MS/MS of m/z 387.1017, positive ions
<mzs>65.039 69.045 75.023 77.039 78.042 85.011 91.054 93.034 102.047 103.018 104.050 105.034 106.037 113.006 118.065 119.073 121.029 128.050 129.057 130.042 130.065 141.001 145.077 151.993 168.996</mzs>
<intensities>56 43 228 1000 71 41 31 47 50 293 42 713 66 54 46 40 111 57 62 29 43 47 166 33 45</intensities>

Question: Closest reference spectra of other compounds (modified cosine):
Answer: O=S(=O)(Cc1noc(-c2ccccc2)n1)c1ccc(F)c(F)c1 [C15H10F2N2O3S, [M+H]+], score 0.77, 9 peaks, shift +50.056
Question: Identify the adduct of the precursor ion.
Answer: [M+H]+
Question: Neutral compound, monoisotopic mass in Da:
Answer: 386.0936
Question: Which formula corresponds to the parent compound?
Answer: C19H18N2O5S
Question: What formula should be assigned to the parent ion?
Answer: C19H19N2O5S+
Question: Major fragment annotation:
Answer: 145.077 C9H9N2+, 105.034 C7H5O+, 103.018 C7H3O+, 77.039 C6H5+, 75.023 C6H3+
Question: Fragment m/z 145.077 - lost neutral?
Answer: C10H10O5S
Question: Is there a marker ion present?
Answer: 105.034 = benzoyl, 77.039 = phenyl
Question: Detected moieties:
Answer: ester, sulfonamide, benzene ring
Question: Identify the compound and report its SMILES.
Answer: o1nc(C)c(NS(=O)(=O)c2ccc(C(=O)OCC)cc2)c1-c1ccccc1
Question: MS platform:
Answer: Bruker timsTOF Pro 2
Question: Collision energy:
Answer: 60 eV
Question: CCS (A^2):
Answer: 187.3
